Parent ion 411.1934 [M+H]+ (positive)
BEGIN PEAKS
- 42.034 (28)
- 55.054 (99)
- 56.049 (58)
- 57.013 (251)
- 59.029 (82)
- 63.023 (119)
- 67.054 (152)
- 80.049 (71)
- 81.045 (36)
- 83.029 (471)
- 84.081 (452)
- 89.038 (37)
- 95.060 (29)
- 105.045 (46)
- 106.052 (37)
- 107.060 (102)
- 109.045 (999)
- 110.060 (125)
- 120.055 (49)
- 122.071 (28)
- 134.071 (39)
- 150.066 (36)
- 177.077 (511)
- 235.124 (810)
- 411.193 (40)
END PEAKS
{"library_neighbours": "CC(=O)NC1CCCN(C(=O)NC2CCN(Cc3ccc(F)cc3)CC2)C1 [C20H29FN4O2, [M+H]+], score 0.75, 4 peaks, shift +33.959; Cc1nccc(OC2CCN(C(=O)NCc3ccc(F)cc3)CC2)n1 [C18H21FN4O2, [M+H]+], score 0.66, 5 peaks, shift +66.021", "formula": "C21H23FN6O2", "fragments": "235.124 C13H16FN2O+; 177.077 C8H9N4O+; 109.045 C7H6F+", "diagnostic_ions": "109.045 = fluorobenzyl; 84.081 = tetrahydropyridinium (piperidine type)", "smiles": "c1(-c2cnc(OC3CCN(C(=O)NCc4ccc(F)cc4)CC3)nc2)cnn(C)c1", "instrument": "Orbitrap ID-X, MSn scans merged into one pseudo-MS2", "collision_energy": "stepped or merged NCE 15/20/30/40/60"}
